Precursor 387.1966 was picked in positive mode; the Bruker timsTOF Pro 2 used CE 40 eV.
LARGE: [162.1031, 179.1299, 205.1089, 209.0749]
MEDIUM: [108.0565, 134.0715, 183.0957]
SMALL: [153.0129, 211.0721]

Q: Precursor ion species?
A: [M+H]+
Q: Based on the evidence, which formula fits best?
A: C19H26N6OS
Q: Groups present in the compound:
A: aniline nitrogen; urea; piperidine; thiazole
Q: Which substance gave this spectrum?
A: 3-(6-ethyl-4,5,6,7-tetrahydro-1,3-benzothiazol-2-yl)-1-[1-(pyridazin-3-yl)piperidin-4-yl]urea
Q: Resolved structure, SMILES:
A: CCC1CCc2nc(NC(=O)NC3CCN(c4cccnn4)CC3)sc2C1
